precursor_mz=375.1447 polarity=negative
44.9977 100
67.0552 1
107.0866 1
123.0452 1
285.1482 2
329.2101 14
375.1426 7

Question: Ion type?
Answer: [M+HCOO]-
Question: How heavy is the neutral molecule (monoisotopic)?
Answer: 330.1467
Question: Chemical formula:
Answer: C19H22O5
Question: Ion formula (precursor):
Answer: C20H23O7-
Question: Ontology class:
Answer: Terpene lactones
Question: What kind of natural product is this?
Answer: Terpenoids > Diterpenoids
Question: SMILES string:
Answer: CC1=CC(=O)CC2C1(O)CCC(C)C21CC(c2ccoc2)OC1=O
Question: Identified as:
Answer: 5'-(furan-3-yl)-4a-hydroxy-4,7-dimethylspiro[5,6,7,8a-tetrahydro-1H-naphthalene-8,3'-oxolane]-2,2'-dione
Question: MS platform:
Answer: Orbitrap ID-X, MSn scans merged into one pseudo-MS2
Question: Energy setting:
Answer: stepped or merged NCE 15/20/40/60
